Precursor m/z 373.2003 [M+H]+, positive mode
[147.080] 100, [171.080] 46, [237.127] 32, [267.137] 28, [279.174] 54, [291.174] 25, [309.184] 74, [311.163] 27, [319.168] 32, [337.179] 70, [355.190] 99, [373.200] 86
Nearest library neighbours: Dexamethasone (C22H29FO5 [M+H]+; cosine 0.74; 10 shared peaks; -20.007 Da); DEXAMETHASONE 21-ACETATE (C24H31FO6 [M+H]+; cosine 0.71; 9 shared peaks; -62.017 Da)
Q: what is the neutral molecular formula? C22H28O5
What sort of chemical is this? Hydroxysteroids
Any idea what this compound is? meprednisone
Assigned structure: CC1CC2C3CCC4=CC(=O)C=CC4(C)C3C(=O)CC2(C)C1(O)C(=O)CO
Instrument: Orbitrap ID-X
CE: 15% (normalized)
